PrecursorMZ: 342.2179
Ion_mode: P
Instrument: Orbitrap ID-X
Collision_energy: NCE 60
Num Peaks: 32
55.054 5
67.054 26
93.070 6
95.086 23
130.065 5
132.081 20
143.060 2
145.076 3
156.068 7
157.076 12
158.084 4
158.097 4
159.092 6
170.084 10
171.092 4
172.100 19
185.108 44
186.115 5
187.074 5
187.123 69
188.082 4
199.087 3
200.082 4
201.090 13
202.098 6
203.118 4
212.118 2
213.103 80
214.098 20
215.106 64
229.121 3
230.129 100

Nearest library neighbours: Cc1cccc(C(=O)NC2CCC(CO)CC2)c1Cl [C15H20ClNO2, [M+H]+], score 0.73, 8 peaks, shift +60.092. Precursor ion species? [M+H]+. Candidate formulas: C12H29ClFN7O (0.0 ppm), C20H27N3O2 (+0.9 ppm), C15H30F3N3S (-1.8 ppm), C10H28FN9OS (-4.5 ppm), C19H32ClNO2 (-4.5 ppm); 15 CHNOPSFCl formulas within 5 ppm. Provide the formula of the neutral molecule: C20H27N3O2. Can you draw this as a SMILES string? CCc1nc2ccc(C(=O)NC3CCC(CO)CC3)cc2nc1CC.
